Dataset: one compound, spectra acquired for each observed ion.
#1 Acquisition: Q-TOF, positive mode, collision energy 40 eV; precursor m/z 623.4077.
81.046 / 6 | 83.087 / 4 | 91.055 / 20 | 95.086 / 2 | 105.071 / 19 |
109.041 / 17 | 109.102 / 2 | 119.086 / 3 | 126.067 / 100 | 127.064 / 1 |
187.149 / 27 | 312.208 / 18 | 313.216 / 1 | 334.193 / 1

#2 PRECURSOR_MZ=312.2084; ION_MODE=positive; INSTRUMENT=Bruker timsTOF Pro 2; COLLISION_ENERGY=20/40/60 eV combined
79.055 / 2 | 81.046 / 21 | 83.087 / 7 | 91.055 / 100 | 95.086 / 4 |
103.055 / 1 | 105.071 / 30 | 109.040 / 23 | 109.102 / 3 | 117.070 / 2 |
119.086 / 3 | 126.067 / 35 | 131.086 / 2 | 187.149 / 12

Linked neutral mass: 311.2002 from 623.4077 as [2M+H]+, 311.2011 from 312.2084 as [M+H]+
1. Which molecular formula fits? C19H25N3O
2. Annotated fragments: from the [M+H]+ precursor, 126.067 C5H8N3O+, 109.040 C5H5N2O+, 105.071 C8H9+, 91.055 C7H7+, 81.046 C4H5N2+
3. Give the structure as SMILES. O=C(Cc1ccn[nH]1)NC(CC1CCCCC1)c1ccccc1
